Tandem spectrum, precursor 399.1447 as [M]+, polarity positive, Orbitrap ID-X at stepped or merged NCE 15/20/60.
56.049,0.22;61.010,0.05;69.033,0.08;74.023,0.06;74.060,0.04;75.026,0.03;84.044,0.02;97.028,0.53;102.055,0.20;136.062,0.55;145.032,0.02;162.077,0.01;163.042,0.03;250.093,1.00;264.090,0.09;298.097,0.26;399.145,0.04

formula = C15H23N6O5S+
fragments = 298.097 C11H16N5O3S+; 250.093 C10H12N5O3+; 136.062 C5H6N5+; 97.028 C5H5O2+; 56.049 C3H6N+
diagnostic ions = 136.062 = protonated adenine
np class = Carbohydrates > Nucleosides > Purine nucleos(t)ides
smiles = C[S+](CCC(N)C(=O)O)CC1OC(n2cnc3c(N)ncnc32)C(O)C1O
name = S-adenosyl-L-methionine
reported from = Homo sapiens, Arabidopsis thaliana
